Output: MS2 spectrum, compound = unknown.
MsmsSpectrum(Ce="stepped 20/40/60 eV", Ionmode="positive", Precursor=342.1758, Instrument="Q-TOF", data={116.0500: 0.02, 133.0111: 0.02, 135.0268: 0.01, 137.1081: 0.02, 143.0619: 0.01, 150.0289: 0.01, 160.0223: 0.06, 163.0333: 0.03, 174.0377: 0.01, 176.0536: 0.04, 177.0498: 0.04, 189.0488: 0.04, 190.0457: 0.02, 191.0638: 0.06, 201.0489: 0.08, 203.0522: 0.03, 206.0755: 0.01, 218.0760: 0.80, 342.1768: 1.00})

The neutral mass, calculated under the [M+H]+ assumption, is 342.1758 - 1.0073 = 341.1685 Da.
We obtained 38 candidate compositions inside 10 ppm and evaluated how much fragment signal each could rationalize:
C15H24FN5OS -0.1 ppm, 93%
C12H22F3N5O3 +3.1 ppm, 94%
C18H23N5S +3.2 ppm, 96%
Since C18H23N5S explains more fragment intensity than any rival, it was chosen (+3.2 ppm, RDBE 10).
Fragments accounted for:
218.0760 C11H12N3S+, loss of C7H12N2
201.0489 C11H9N2S+, loss of C7H15N3
191.0638 C10H11N2S+, loss of C8H13N3
189.0488 C10H9N2S+, loss of C8H15N3
Substructure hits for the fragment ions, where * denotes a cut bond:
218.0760 *Cc1nc(N)c2c3c(sc2n1)CCCC3
201.0489 *Cc1nc(*)c2c3c(sc2n1)CCCC3
191.0638 *c1nc(*)c2c3c(sc2n1)CCCC3
189.0488 *c1nc(*)c2c3c(sc2n1)CCCC3
Match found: C18H23N5S / c12c(N)nc(CN3CCC(C)(C#N)CC3)nc1sc1c2CCCC1
